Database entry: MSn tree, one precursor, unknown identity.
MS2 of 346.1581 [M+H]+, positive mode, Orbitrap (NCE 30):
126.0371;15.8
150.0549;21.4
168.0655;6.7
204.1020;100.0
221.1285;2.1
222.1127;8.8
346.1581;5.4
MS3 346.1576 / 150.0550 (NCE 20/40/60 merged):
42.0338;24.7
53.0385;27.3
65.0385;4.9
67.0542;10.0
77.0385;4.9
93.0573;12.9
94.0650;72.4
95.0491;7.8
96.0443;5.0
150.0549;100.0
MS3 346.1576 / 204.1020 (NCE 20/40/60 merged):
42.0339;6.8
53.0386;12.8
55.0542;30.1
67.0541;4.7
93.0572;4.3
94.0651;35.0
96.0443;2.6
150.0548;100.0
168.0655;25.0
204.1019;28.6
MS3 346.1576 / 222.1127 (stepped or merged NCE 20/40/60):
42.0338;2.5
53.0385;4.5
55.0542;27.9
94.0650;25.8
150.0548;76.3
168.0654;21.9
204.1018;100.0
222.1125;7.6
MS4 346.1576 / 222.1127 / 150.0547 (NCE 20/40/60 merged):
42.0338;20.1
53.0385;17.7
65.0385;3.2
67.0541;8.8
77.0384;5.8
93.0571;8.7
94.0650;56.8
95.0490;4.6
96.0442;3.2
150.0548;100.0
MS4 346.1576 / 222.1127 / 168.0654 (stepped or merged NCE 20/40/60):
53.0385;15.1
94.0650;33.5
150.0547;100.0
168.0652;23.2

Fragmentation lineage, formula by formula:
C18H24N3O2S+, minus C10H16N2S gives C8H8NO2+
C18H24N3O2S+, minus C6H10N2S gives C12H14NO2+
{"formula": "C18H23N3O2S", "smiles": "Cc1nc(CCNC(=O)c2c(C)cc(C)n(CC3CC3)c2=O)cs1"}
